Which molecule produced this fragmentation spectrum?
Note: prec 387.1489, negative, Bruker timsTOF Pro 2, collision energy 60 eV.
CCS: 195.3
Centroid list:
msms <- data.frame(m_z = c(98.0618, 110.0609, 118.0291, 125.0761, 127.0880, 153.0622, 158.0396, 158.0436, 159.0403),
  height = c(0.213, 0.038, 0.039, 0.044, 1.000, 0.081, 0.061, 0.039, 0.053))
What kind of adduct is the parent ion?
[M+HCOO]-
Looking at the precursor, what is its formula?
C16H21F2N4O5-
Which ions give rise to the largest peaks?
158.0436 C7H6F2NO-, 127.0880 C6H11N2O-, 118.0291 C7H4NO-, 110.0609 C6H8NO-, 98.0618 C5H8NO-
Assign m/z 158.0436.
C7H6F2NO-
Mass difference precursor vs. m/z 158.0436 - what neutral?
C9H15N3O4
What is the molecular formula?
C15H20F2N4O3
How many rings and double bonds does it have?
7
Structural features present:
lactam, urea, pyridine
Proposed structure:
CC1CCNC(=O)C1NC(=O)NCc1ccnc(OCC(F)F)c1
